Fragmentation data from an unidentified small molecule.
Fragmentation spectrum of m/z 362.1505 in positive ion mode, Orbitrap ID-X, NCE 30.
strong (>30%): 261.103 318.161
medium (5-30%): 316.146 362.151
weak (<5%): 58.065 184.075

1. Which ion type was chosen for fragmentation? [M+H]+
2. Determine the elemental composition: C18H20FN3O4
3. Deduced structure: C(=O)(O)c1cn2c3c(c(N4CCN(C)CC4)c(F)cc3c1=O)OCC2C
4. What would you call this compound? Levofloxacin
